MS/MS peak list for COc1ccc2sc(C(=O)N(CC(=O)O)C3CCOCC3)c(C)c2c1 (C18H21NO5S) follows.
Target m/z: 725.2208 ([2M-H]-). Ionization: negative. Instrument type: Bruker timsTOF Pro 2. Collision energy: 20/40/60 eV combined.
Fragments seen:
mz = np.array([362.1071, 318.1179, 191.0530, 177.0382, 176.0302])
rel = np.array([100, 31, 13, 12, 5])
assignment = ["C18H20NO5S-", "C17H20NO3S-", "", "C10H9OS-", "C10H8OS-"]
Ion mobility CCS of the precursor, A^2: 265.3
